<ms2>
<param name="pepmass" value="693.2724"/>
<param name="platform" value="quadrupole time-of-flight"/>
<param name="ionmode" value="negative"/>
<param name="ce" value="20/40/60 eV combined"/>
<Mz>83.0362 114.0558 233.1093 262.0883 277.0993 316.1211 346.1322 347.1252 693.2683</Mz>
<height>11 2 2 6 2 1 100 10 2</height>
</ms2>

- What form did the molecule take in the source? [2M-H]-
- Identify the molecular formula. C16H18FN5O3
- MS2 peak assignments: 346.1322 C16H17FN5O3-, 262.0883 C14H13FNO3-, 83.0362 C2H3N4-
- Structure, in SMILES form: Cc1nnnn1C(Cc1ccc(F)cc1)C(=O)N1CCC(C(=O)O)C1
